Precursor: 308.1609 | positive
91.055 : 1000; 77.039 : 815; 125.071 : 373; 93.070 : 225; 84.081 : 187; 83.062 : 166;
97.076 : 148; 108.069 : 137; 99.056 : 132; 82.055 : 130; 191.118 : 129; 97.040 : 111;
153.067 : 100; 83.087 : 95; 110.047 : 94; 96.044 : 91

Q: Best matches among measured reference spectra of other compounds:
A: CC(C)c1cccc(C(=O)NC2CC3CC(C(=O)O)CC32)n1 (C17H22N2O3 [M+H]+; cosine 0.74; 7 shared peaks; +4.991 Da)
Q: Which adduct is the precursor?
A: [M+H]+
Q: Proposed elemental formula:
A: C15H21N3O4
Q: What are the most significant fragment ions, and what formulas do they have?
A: 125.071 C6H9N2O+; 108.069 C6H8N2+; 97.076 C5H9N2+; 93.070 C7H9+; 91.055 C7H7+; 84.081 C5H10N+; 83.062 C4H7N2+; 77.039 C6H5+
Q: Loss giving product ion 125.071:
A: C9H13NO3
Q: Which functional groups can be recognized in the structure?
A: amide; piperidine
Q: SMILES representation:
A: C(=O)(N1CCC(c2n[nH]c(=O)o2)CC1)C12CCCC1OCC2
Q: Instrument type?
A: Bruker timsTOF Pro 2
Q: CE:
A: 60 eV
Q: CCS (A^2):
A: 169.5
